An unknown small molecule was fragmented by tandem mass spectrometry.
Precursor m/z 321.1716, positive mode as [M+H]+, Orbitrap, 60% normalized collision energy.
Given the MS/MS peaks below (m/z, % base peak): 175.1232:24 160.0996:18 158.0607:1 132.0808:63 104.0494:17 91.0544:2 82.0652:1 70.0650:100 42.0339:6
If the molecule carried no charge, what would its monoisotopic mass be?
320.1637
Deduce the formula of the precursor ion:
C19H21N4O+
Exercise: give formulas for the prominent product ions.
175.1232 C11H15N2+, 160.0996 C10H12N2+, 132.0808 C9H10N+, 104.0494 C7H6N+, 70.0650 C4H8N+, 42.0339 C2H4N+
Identify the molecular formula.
C19H20N4O
Equivalents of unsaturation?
12
Give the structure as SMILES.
c1ccc(-c2nnc(CN3CCN(c4ccccc4)CC3)o2)cc1
